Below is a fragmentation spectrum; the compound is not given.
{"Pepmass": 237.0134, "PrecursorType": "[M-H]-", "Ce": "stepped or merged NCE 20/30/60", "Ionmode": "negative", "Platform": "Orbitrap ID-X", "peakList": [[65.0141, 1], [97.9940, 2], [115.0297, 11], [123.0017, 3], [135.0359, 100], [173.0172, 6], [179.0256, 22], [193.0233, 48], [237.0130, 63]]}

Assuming [M-H]-, what neutral mass results? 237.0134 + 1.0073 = 238.0207 Da.
Note: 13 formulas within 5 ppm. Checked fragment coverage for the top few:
C9H9ClF2O3 -0.6 ppm, 27%
C5H8ClFN6S +1.3 ppm, 12%
C7H5F3N2O4 +2.2 ppm, 56%
C10H7FN2O2S -2.3 ppm, 100%
C13H6N2OS +2.5 ppm, 12%
The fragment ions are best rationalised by C10H7FN2O2S (delta -2.3 ppm, RDBE 8).
Assign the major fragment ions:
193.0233 C9H6FN2S-, loss of carbon dioxide (CO2)
173.0172 C9H5N2S-, loss of CHFO2
Fragment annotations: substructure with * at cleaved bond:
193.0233 *c1ccc(Nc2nccs2)cc1F
173.0172 *c1ccc(Nc2nccs2)cc1*
We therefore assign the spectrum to O=C(O)c1ccc(Nc2nccs2)cc1F, a compound of formula C10H7FN2O2S.
